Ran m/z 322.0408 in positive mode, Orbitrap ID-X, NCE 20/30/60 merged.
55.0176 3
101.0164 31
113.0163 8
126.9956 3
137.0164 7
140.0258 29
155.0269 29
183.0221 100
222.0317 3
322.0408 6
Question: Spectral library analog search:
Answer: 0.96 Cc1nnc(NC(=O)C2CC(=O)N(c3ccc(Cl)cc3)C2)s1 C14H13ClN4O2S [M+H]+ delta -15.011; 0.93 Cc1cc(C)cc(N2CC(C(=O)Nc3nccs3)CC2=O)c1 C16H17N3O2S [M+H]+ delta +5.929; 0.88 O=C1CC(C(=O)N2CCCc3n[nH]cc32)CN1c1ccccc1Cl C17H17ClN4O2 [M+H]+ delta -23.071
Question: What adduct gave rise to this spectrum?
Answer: [M+H]+
Question: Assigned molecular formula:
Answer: C14H12ClN3O2S
Question: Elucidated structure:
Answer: O=C(Nc1nccs1)C1CC(=O)N(c2cccc(Cl)c2)C1
